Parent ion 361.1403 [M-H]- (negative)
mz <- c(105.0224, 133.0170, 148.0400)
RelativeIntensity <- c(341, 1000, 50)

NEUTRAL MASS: 362.1478
CANDIDATE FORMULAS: C18H22N2O6 (-0.6 ppm), C14H24ClFN6S (+5.5 ppm), C15H27Cl2F3N2 (-7.6 ppm), C11H22ClF3N6O2 (+8.5 ppm), C9H25ClFN8O2P (-9.6 ppm); 92 CHNOPSFCl formulas within 10 ppm
FORMULA: C18H22N2O6
PRECURSOR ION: C18H21N2O6-
FRAGMENTS: 148.0400 C8H6NO2-; 133.0170 C7H3NO2-; 105.0224 C6H3NO-
GROUPS: carboxylic acid, amide, methoxy, nitrile, benzene ring
SMILES: COc1cc(C#N)ccc1OCC(=O)N(CCC(=O)O)C1CCOCC1
INSTRUMENT: Bruker timsTOF Pro 2
COLLISION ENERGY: 60 eV
CCS: 189.0
